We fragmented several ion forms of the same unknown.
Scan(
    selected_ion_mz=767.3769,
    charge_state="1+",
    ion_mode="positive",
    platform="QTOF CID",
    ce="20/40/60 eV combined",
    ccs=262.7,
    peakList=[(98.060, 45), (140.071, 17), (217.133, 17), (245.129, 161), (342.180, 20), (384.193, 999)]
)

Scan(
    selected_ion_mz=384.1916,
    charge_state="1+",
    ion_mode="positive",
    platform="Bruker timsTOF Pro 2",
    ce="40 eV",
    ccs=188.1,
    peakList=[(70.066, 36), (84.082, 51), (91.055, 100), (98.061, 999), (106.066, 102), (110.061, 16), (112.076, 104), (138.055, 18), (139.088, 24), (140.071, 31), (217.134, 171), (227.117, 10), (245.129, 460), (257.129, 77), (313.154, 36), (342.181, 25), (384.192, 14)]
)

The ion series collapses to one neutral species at 383.1848 from 767.3769 as [2M+H]+, 383.1843 from 384.1916 as [M+H]+.
formula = C21H25N3O4
fragments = from the [2M+H]+ precursor, 384.193 C21H26N3O4+, 245.129 C14H17N2O2+, 98.060 C5H8NO+
smiles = c1(CN2C(=O)C3CCCN(C(=O)C4CCN(C(C)=O)C4)C3C2=O)ccccc1
